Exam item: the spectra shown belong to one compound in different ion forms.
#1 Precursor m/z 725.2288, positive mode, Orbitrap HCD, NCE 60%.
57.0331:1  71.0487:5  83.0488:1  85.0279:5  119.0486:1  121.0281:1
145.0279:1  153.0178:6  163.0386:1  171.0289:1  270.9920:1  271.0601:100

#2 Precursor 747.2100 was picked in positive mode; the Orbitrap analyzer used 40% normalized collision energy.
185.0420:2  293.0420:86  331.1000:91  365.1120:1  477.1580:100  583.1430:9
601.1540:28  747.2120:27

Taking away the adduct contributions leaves 724.2215 from 725.2288 as [M+H]+; 724.2208 from 747.2100 as [M+Na]+.
FORMULA: C33H40O18
FRAGMENTS: from the [M+H]+ precursor, 271.0601 C15H11O5+; 153.0178 C7H5O4+; 85.0279 C4H5O2+; 71.0487 C4H7O+
NP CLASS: Shikimates and Phenylpropanoids > Flavonoids
SMILES: CC1OC(OCC2OC(Oc3cc(O)c4c(=O)cc(-c5ccc(O)cc5)oc4c3)C(OC3OC(C)C(O)C(O)C3O)C(O)C2O)C(O)C(O)C1O
NAME: Ligustroflavone
